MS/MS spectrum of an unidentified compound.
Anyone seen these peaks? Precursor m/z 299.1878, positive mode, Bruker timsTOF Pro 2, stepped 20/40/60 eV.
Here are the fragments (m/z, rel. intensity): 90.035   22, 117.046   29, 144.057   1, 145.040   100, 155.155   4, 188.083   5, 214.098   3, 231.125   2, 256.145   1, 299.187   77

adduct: [M+H]+
neutral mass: 298.1794
fragments: 188.083 C10H10N3O+, 155.155 C9H19N2+, 145.040 C8H5N2O+, 117.046 C7H5N2+
formula: C17H22N4O
groups: amide, tertiary amine, benzene ring, piperazine, pyrazole
smiles: O=C(c1cccc2cn[nH]c12)N1CCN(C2CCCC2)CC1
